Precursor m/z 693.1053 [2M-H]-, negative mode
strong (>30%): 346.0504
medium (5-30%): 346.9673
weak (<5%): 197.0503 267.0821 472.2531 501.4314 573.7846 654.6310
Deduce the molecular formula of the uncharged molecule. C13H15F2N3O2S2
Instrument: Bruker timsTOF Pro 2
Energy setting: 40 eV
Collision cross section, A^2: 284.8
